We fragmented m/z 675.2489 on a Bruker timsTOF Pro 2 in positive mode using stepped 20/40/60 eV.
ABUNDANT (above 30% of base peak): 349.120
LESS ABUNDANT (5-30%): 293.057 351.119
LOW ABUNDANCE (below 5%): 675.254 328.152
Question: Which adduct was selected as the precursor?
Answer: [2M+Na]+
Question: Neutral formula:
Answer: C15H22N2O4S
